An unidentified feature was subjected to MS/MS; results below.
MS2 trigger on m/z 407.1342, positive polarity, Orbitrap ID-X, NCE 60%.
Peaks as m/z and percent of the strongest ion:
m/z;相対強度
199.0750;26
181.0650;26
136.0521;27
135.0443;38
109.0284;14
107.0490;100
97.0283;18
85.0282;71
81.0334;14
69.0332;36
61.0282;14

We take [M+H]+, so the intact neutral weighs 407.1342 - 1.0073 = 406.1269 Da.
Candidate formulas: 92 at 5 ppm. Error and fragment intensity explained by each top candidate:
C16H19ClN8O3 +0.1 ppm, 100%
C21H26O4S2 -0.8 ppm, 100%
C20H22O9 +1.3 ppm, 100%
C21H18N4O5 -2.0 ppm, 100%
Candidate C20H22O9 preferred (+1.3 ppm, RDBE 10); candidates such as C21H26O4S2 achieve the same coverage only with more heteroatom kinds.
Major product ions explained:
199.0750 C13H11O2+, loss of C7H12O7
181.0650 C13H9O+, loss of C7H14O8
136.0521 C8H8O2+, loss of C12H15O7
135.0443 C8H7O2+, loss of C12H16O7
107.0490 C7H7O+, loss of C13H16O8
85.0282 C4H5O2+, loss of C16H18O7
69.0332 C4H5O+, loss of C16H18O8
For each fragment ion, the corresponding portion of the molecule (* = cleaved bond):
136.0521 *C=Cc1ccc(O)c(O)c1
135.0443 *C=Cc1ccc(O)c(O)c1
Classification: Stilbene glycosides
Name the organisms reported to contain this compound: Picea glauca, Vitis vinifera, Picea abies, Picea sitchensis and others
Everything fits Astringin, C20H22O9, SMILES C(=Cc1ccc(O)c(O)c1)c1cc(O)cc(OC2OC(CO)C(O)C(O)C2O)c1.
